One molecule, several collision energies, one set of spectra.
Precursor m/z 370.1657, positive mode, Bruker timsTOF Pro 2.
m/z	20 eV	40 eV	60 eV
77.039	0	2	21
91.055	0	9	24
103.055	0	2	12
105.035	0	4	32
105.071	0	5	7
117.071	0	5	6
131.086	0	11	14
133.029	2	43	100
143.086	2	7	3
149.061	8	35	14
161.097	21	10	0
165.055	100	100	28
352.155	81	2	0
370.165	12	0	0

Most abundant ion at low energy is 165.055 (C9H9O3+); at high energy it is 133.029 (C8H5O2+).
1. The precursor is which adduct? [M+H]+
2. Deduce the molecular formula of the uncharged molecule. C21H23NO5
3. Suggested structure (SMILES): COc1ccc(CNC(=O)C2(c3ccccc3)CCOCC2)cc1C(=O)O
